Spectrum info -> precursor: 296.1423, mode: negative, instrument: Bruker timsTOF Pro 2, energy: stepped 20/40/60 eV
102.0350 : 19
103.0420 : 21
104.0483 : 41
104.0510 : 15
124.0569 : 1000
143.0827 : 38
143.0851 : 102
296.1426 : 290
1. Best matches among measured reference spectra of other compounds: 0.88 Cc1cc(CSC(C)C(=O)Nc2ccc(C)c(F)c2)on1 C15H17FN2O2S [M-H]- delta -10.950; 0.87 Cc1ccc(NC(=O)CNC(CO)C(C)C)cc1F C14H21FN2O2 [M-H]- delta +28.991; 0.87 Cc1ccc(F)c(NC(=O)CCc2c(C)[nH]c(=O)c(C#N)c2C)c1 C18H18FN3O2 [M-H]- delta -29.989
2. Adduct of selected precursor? [M-H]-
3. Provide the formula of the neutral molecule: C14H20FN3O3
4. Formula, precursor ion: C14H19FN3O3-
5. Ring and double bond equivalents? 6
6. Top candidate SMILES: Cc1ccc(NC(=O)C(=O)NCC(O)CN(C)C)cc1F
